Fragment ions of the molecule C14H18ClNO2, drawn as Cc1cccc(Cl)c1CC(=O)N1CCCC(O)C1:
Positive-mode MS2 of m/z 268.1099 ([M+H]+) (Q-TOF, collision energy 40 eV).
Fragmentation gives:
{[77.040,3%] [C6H5+] / [84.082,26%] [C5H10N+] / [102.092,4%] [C5H12NO+] / [103.055,11%] [C8H7+] / [139.032,100%] [C8H8Cl+]}
